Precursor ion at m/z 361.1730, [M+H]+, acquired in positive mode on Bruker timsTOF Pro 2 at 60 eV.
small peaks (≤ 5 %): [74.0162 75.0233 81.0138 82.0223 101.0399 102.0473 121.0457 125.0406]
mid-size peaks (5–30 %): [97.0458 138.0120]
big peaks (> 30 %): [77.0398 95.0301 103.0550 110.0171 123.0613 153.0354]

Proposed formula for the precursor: C20H23F2N2O2+. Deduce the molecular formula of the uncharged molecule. C20H22F2N2O2. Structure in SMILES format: COc1ccc(F)cc1C(=O)N1CCN(C(C)c2cccc(F)c2)CC1. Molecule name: 1-(5-fluoro-2-methoxybenzoyl)-4-[1-(3-fluorophenyl)ethyl]piperazine.
